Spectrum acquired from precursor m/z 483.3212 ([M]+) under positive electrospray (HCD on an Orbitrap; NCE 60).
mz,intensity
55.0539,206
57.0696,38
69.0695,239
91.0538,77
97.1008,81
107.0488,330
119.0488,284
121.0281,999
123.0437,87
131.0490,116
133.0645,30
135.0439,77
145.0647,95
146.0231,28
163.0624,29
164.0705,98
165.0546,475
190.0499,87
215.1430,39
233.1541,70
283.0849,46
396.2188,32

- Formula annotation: C29H43N2O4+
- Give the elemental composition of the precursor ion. C29H43N2O4+
- Major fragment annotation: 121.0281 C7H5O2+; 119.0488 C8H7O+; 107.0488 C7H7O+
- How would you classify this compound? Benzene and substituted derivatives / Anilides
- Give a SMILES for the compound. CCCCCCCCOc1ccccc1C(=O)Nc1ccc(C(=O)OCC[N+](C)(CC)CC)cc1
- Which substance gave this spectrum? Otilonium
